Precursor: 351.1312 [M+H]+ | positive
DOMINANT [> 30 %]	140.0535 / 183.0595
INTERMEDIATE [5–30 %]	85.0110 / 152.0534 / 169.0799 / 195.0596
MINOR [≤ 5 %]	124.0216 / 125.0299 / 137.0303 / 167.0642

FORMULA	C16H22N4OS2
PRECURSOR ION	C16H23N4OS2+
FRAGMENTS	183.0595 C8H11N2OS+; 169.0799 C8H13N2S+; 140.0535 C7H10NS+
GROUPS	urea, piperidine, thiazole
SMILES	s1ccnc1C1CCN(C(=O)NCCc2csc(CC)n2)CC1
INSTRUMENT	Bruker timsTOF Pro 2
COLLISION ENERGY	40 eV
CCS	185.5
